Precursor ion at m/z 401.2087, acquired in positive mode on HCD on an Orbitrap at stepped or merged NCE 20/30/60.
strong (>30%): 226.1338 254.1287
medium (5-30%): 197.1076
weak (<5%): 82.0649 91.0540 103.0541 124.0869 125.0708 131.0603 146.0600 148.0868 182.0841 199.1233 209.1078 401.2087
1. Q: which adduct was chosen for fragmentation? [M+H]+
2. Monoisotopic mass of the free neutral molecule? 400.2012
3. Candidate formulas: C23H24N6O (+0.7 ppm), C19H29FN2O6 (+1.1 ppm), C17H31F3N2O3S (+1.7 ppm); 43 CHNOPSFCl formulas within 5 ppm
4. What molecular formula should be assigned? C23H24N6O
5. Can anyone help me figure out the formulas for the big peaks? 254.1287 C15H16N3O+; 226.1338 C14H16N3+; 209.1078 C14H13N2+; 197.1076 C13H13N2+; 131.0603 C8H7N2+; 124.0869 C6H10N3+
6. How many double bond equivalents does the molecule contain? 15
7. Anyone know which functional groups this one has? amide, benzene ring, imidazole, pyrimidine
8. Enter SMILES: Cc1cc(C)nc(NC(Cc2ccccc2)C(=O)NCc2nc3ccccc3[nH]2)n1
